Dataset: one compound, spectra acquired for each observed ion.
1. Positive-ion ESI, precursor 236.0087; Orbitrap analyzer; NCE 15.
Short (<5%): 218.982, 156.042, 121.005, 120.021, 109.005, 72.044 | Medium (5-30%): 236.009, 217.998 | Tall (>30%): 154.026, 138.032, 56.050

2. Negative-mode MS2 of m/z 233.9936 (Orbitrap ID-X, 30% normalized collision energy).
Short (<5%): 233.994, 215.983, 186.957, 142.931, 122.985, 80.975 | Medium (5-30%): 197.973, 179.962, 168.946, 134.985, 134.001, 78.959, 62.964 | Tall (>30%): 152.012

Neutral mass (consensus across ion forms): 235.0014 from 236.0087 as [M+H]+, 235.0009 from 233.9936 as [M-H]-
Question: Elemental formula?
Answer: C3H11NO7P2
Question: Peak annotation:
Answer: from the [M+H]+ precursor, 217.998 C3H10NO6P2+, 154.026 C3H9NO4P+, 138.032 C3H9NO3P+, 109.005 C2H6O3P+, 56.050 C3H6N+
Question: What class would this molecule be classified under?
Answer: Organic acids and derivatives > Organic phosphonic acids and derivatives > Bisphosphonates
Question: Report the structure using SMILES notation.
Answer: NCCC(O)(P(=O)(O)O)P(=O)(O)O
Question: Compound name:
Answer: Pamidronic acid
